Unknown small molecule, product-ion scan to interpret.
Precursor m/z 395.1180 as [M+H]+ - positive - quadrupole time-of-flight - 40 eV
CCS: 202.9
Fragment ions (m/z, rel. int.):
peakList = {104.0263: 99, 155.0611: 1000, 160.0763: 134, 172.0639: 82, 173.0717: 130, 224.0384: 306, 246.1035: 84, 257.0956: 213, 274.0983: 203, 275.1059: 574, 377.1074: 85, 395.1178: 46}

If [M+H]+ is correct, the neutral compound is 395.1180 - 1.0073 = 394.1107 Da.
A 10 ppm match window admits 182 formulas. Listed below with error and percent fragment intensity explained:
C13H18N10OS2 +0.2 ppm, 100%
C20H15F5N2O +0.7 ppm, 100%
C20H18N4O3S +1.9 ppm, 100%
Equal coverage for C20H18N4O3S and C13H18N10OS2 in the MS/MS; the formula we report is C20H18N4O3S (+1.9 ppm, RDBE 14).
Which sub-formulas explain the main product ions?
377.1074 C20H17N4O2S+, loss of water (H2O)
274.0983 C17H12N3O+, loss of C3H7NO2S
246.1035 C16H12N3+, loss of C4H7NO3S
224.0384 C10H10NO3S+, loss of C10H9N3
155.0611 C10H7N2+, loss of C10H12N2O3S
In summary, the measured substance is O=C(Nc1ccc(-c2ccccn2)cn1)c1ccc(S(=O)(=O)NC2CC2)cc1, of composition C20H18N4O3S.
